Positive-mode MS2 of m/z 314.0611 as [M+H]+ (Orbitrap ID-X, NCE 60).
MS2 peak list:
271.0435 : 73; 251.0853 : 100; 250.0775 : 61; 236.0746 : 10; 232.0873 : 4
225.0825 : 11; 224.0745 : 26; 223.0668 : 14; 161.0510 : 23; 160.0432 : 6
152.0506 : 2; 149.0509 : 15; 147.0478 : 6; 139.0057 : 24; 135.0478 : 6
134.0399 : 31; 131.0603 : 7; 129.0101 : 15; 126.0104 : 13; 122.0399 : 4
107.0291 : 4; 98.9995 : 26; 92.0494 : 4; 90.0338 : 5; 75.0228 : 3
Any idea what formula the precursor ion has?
C15H10ClFN5+
Provide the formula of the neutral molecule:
C15H9ClFN5
What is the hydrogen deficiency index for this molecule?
13
Tentative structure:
Fc1ccc2[nH]cc(-c3nnnn3-c3ccc(Cl)cc3)c2c1
